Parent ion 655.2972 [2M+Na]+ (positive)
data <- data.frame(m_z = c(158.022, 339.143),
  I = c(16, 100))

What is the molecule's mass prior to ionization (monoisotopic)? 316.1535
Proposed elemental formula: C16H20N4O3
Formula, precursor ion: C32H40N8NaO6+
For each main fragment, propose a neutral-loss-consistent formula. 339.143 C16H20N4NaO3+; 158.022 C7H5NNaO2+
Propose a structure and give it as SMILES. CCc1nc(C2CCCN(C(=O)c3ccc(C)[nH]c3=O)C2)no1
Instrument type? Bruker timsTOF Pro 2
CE: stepped 20/40/60 eV
Collision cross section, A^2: 253.8
